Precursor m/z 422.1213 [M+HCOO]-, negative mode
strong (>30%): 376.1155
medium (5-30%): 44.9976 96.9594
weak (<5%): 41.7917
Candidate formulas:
C18H23N3O2S2 (-0.2 ppm), C11H21ClN9O2P (-3.5 ppm), C13H18F3N7OS (-3.9 ppm); 56 CHNOPSFCl formulas within 5 ppm
Which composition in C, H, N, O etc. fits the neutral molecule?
C18H23N3O2S2
Main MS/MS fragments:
376.1155 C18H22N3O2S2-, 96.9594 HO4S-
Which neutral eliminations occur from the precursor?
CH2O2 (formic acid from the adduct) to 376.1155
Can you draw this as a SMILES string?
O=C(NCC1(N2CCOCC2)CCSCC1)c1ccc2ncsc2c1
Instrument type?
Orbitrap ID-X
Energy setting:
NCE 20
